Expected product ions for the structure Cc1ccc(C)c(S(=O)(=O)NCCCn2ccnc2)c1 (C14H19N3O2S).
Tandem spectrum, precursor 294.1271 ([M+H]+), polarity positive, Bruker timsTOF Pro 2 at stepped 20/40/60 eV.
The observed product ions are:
Peak	Mass	relative abundance	Annotation
1	68.037	3	C3H4N2+
2	69.045	6	C3H5N2+
3	77.039	18	C6H5+
4	79.054	19
5	96.068	2	C5H8N2+
6	103.055	14	C8H7+
7	105.070	100	C8H9+
8	169.032	17	C8H9O2S+
9	198.059	13	C9H12NO2S+
10	226.090	14	C11H16NO2S+
11	294.127	93	C14H20N3O2S+
Collision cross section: 167.9
